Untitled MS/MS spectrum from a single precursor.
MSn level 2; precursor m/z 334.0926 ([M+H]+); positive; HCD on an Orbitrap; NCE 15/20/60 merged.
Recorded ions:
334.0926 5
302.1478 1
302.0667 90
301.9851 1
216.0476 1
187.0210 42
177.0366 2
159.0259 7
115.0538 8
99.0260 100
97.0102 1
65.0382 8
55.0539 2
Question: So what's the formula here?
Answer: C17H19NO2S2
Question: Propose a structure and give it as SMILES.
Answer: COC1(CNC(=O)c2ccc(-c3ccsc3)cc2)CCSC1
